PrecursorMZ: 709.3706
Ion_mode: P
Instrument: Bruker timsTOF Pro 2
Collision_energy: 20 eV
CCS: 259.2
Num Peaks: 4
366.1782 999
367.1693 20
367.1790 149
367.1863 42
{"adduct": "[2M+Na]+", "formula": "C19H25N3O3"}
